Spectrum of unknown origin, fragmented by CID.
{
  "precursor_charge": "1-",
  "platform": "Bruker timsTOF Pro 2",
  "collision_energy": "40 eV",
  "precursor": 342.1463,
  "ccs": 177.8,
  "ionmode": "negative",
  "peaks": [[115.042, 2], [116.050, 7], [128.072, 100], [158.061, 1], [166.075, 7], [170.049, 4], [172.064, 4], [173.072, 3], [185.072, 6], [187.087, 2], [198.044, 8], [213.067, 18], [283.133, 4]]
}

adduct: [M-H]-
formula: C18H21N3O4
smiles: CN(CC(=O)N1CCC(C(=O)O)CC1)C(=O)c1cccc(CC#N)c1
name: 1-(2-{1-[3-(cyanomethyl)phenyl]-N-methylformamido}acetyl)piperidine-4-carboxylic acid
